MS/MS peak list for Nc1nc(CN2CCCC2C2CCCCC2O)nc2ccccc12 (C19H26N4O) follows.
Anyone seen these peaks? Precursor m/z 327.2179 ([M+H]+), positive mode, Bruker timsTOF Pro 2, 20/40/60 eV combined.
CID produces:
LOW at m/z 150.1285 [C10H16N+] / 122.0969 [C8H12N+] / 93.0705 [C7H9+].
MID at m/z 309.2070 [C19H25N4+] / 227.1294 [C13H15N4+] / 187.0986 [C10H11N4+] / 159.0798 / 158.0720 [C9H8N3+] / 146.0719 [C8H8N3+] / 129.0454 [C8H5N2+] / 84.0811 [C5H10N+].
HIGH at m/z 327.2181 [C19H27N4O+].
CCS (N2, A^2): 179.4
